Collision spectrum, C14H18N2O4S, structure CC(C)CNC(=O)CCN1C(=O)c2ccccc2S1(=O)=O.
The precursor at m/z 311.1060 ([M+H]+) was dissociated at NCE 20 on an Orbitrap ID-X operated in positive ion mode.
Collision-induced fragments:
mass/charge  Intensity  ion
55.0178  292  C3H3O+
57.0698  31  C4H9+
74.0963  355  C4H12N+
128.1068  88  C7H14NO+
196.0063  34  C8H6NO3S+
237.0329  28  C10H9N2O3S+
238.0169  1000  C10H8NO4S+
311.1059  497  C14H19N2O4S+
